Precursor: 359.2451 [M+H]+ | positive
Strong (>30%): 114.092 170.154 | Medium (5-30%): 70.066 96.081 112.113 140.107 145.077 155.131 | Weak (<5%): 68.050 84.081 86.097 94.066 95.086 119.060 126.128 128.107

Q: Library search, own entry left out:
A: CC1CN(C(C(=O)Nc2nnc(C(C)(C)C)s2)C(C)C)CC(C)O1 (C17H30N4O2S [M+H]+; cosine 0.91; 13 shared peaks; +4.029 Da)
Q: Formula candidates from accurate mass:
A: C11H32FN8O2P (+2.3 ppm), C19H35ClN2O2 (-2.5 ppm), C20H30N4O2 (+2.6 ppm), C15H30F4N4O (+6.3 ppm), C17H31F5N2 (-8.1 ppm); 22 CHNOPSFCl formulas within 10 ppm
Q: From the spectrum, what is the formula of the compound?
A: C20H30N4O2
Q: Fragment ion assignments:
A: 170.154 C10H20NO+, 145.077 C9H9N2+, 140.107 C8H14NO+, 119.060 C7H7N2+, 114.092 C6H12NO+, 112.113 C7H14N+, 96.081 C6H10N+, 70.066 C4H8N+
Q: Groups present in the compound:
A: amide; tertiary amine; pyridine; morpholine; imidazole
Q: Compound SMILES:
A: Cc1cccn2cc(CNC(=O)C(C(C)C)N3CC(C)OC(C)C3)nc12
Q: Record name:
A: 2-(2,6-dimethylmorpholin-4-yl)-3-methyl-N-({8-methylimidazo[1,2-a]pyridin-2-yl}methyl)butanamide
Q: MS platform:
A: Bruker timsTOF Pro 2
Q: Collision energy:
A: 60 eV
Q: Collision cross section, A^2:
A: 192.3
